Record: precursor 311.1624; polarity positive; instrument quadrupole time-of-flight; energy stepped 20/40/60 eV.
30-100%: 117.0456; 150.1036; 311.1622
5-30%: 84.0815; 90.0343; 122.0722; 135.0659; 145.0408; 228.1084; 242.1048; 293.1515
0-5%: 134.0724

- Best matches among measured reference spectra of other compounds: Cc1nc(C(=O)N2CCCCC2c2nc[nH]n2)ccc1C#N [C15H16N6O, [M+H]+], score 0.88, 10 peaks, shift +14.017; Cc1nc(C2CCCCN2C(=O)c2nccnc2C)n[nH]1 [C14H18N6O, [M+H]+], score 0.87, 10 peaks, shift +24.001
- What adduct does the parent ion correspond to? [M+H]+
- Formulas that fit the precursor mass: C16H18N6O (+2.9 ppm), C15H23ClN4O (-3.0 ppm), C11H18F4N6 (+7.1 ppm), C14H28Cl2N2O (-8.9 ppm), C17H23FO4 (-9.4 ppm); 32 CHNOPSFCl formulas within 10 ppm
- Top-ranked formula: C16H18N6O
- Fragment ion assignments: 150.1036 C8H12N3+, 117.0456 C7H5N2+, 90.0343 C6H4N+
- Putative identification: 2-methyl-6-[2-(5-methyl-1H-1,2,4-triazol-3-yl)piperidine-1-carbonyl]pyridine-3-carbonitrile
- Identify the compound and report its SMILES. Cc1nc(C2CCCCN2C(=O)c2ccc(C#N)c(C)n2)n[nH]1
